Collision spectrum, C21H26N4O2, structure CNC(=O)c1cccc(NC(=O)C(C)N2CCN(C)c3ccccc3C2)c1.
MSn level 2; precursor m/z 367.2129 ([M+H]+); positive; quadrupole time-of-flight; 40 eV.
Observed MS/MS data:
Tall [above 30% of base peak] at m/z 132.0814 134.0971 146.0970 162.1160 189.1392.
Medium [5-30%] at m/z 118.0659 120.0812 131.0736 144.0810 148.1085.
Short [below 5%] at m/z 130.0657.
Collision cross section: 190.3
